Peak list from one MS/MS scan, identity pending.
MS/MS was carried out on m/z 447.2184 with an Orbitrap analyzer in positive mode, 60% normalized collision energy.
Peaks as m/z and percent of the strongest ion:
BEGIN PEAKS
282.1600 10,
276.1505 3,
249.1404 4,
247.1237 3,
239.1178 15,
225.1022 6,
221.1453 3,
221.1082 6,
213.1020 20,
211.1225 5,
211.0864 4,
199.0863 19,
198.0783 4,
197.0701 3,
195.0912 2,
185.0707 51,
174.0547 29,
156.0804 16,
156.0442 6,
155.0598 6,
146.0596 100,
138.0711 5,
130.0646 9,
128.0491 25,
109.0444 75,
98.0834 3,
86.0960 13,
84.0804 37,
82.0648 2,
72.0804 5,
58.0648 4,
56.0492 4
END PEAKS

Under [M+H]+, neutral M equals 447.2184 - 1.0073 = 446.2111 Da.
Elemental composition C26H27FN4O2 (-1.5 ppm, RDBE 15), picked from 83 formulas within 5 ppm.
Fragment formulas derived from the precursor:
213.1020 C13H13N2O+, loss of C13H15FN2O
199.0863 C12H11N2O+, loss of C14H17FN2O
185.0707 C11H9N2O+, loss of C15H19FN2O
146.0596 C9H8NO+, loss of C17H20FN3O
128.0491 C9H6N+, loss of C17H22FN3O2
109.0444 C7H6F+, loss of C19H22N4O2; fluorobenzyl
84.0804 C5H10N+, loss of C21H18FN3O2
Substructures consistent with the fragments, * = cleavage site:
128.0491 *c1nccc2ccccc12
109.0444 *Cc1ccc(F)cc1
Identified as 1-[(4-FLUOROPHENYL)METHYL]-3-[4-(ISOQUINOLINE-1-CARBONYL)-1,4-DIAZEPAN-1-YL]PYRROLIDIN-2-ONE (C26H27FN4O2); SMILES: O=C(c1nccc2ccccc12)N1CCCN(C2CCN(Cc3ccc(F)cc3)C2=O)CC1
